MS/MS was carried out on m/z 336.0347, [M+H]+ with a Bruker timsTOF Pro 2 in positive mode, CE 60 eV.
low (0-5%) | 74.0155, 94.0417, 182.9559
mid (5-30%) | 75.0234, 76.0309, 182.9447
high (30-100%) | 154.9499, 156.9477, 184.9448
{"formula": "C14H14BrN3O2", "smiles": "Cc1noc(C2CCN(C(=O)c3ccccc3Br)C2)n1"}
